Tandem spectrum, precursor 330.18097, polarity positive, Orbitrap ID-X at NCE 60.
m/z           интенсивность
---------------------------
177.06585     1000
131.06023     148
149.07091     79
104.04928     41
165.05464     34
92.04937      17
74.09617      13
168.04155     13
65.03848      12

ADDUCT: [M+H]+
NEUTRAL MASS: 329.1739
PRECURSOR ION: C18H24N3O3+
FRAGMENTS: 165.05464 C9H9O3+; 131.06023 C8H7N2+
FORMULA: C18H23N3O3
RDBE: 9
GROUPS: carboxylic acid; amide; pyridine; piperidine; imidazole
SMILES: Cc1cccc2nc(C(=O)N3CCCC(C(C)(C)C(=O)O)C3)cn12
